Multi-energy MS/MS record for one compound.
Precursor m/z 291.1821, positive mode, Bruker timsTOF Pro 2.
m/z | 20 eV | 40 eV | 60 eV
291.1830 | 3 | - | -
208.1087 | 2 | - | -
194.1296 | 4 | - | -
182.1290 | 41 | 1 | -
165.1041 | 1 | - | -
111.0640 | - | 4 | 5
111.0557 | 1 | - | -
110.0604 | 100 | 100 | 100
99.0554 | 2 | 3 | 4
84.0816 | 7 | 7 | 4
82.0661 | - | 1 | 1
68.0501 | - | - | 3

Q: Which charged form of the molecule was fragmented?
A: [M+H]+
Q: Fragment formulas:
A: 182.1290 C9H16N3O+; 110.0604 C6H8NO+
Q: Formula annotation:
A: C15H22N4O2
Q: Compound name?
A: (1S,2R)-N-[(2,4-dimethyl-1,3-oxazol-5-yl)methyl]-2-[(1-methyl-1H-pyrazol-4-yl)oxy]cyclopentan-1-amine
Q: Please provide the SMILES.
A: Cc1nc(C)c(CNC2CCCC2Oc2cnn(C)c2)o1
